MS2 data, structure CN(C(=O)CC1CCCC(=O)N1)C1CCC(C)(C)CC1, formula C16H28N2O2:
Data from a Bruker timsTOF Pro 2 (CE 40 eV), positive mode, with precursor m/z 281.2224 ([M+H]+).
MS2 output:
Major (>30%) at m/z 98.0604.
Moderate (5-30%) at m/z 69.0701; 70.0653; 74.0601; 171.1130.
Minor (<5%) at m/z 111.1170; 140.0713; 142.1590; 184.1695.
